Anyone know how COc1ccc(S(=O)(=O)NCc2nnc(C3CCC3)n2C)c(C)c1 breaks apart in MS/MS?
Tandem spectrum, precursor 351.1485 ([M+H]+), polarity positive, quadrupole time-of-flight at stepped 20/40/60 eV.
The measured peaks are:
77.0398:3[C6H5+] 91.0554:7[C7H7+] 110.0723:9[C5H8N3+] 121.0655:20[C8H9O+] 122.0719:18[C6H8N3+] 123.0688:6 137.0605:6 137.0836:9[C6H9N4+] 150.1032:11[C8H12N3+] 151.1006:2 165.1142:3[C8H13N4+] 185.0279:8[C8H9O3S+] 323.1178:8[C14H19N4O3S+] 351.1501:100[C16H23N4O3S+]
Ion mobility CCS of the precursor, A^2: 185.4
